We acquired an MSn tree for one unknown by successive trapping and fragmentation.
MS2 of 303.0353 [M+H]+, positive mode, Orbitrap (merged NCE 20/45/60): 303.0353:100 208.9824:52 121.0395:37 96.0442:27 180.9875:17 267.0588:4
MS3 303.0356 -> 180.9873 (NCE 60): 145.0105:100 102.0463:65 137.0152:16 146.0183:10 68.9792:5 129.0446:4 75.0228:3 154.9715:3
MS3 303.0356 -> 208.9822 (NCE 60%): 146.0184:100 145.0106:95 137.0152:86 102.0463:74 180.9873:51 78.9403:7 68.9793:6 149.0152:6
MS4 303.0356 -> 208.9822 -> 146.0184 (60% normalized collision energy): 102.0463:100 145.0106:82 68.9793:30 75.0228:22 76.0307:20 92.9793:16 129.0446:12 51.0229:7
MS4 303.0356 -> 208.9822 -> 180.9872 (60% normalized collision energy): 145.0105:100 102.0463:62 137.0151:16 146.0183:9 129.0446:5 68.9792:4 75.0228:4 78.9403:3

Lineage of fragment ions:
C15H12ClN2OS+ -(C6H6N2O)-> C9H6ClS+
C15H12ClN2OS+ -(C5H6N2)-> C10H6ClOS+ -(CClO)-> C9H6S+
C15H12ClN2OS+ -(C5H6N2)-> C10H6ClOS+ -(CO)-> C9H6ClS+
Give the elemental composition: C15H11ClN2OS
Enter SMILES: Cc1ccc2c(Cl)c(C(=O)Nc3cccnc3)sc2c1
